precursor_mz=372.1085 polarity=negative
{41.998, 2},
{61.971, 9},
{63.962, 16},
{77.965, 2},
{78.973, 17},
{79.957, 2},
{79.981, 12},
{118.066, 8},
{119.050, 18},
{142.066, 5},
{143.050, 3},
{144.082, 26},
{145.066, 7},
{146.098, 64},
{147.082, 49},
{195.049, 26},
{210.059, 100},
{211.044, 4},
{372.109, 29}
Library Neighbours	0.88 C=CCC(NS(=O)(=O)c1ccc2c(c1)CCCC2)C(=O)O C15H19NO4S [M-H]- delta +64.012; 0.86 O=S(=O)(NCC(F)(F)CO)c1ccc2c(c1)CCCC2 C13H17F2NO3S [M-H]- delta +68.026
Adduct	[M-H]-
Candidate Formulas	C17H21F2NO4S (-0.4 ppm), C11H21ClFN5O6 (-1.8 ppm), C20H23NO2S2 (-3.3 ppm); 55 CHNOPSFCl formulas within 5 ppm
Formula	C17H21F2NO4S
Fragments	210.059 C10H12NO2S-; 195.049 C10H11O2S-; 79.981 H2NO2S-; 78.973 HNO2S-; 63.962 O2S-; 61.971 NOS-
Groups	amide, sulfonamide, benzene ring
Smiles	O=C(NS(=O)(=O)c1ccc2c(c1)CCCC2)C(F)(F)C1CCOCC1
Name	2,2-difluoro-2-(oxan-4-yl)-N-(5,6,7,8-tetrahydronaphthalene-2-sulfonyl)acetamide
Instrument	Orbitrap ID-X, MSn scans merged into one pseudo-MS2
Collision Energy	NCE 20/40/60 merged
